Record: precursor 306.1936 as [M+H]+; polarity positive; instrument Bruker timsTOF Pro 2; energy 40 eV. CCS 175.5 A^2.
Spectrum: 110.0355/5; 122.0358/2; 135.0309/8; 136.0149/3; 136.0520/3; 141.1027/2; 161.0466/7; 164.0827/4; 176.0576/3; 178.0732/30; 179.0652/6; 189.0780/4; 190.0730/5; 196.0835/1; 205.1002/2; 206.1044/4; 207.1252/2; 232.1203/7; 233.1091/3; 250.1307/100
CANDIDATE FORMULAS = C12H24FN5O3 (0.0 ppm), C13H28N3O3P (-1.7 ppm), C14H28ClN3O2 (-2.2 ppm), C15H23N5O2 (+3.8 ppm), C14H27NO6 (+8.1 ppm); 12 CHNOPSFCl formulas within 10 ppm
FORMULA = C15H23N5O2
FRAGMENTS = 250.1307 C11H16N5O2+, 232.1203 C11H14N5O+, 178.0732 C7H8N5O+, 161.0466 C7H5N4O+, 135.0309 C5H3N4O+
NEUTRAL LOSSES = C4H8 (butene) to 250.1307
SMILES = CC1(C)CN(c2nc3c(cnn3C(C)(C)C)c(=O)[nH]2)CCO1
